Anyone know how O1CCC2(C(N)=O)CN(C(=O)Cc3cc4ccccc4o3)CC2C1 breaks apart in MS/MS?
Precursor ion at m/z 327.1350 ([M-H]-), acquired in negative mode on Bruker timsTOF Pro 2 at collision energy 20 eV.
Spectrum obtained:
[
  157.029=469
  169.098=677
  195.077=35
  327.135=1000
]
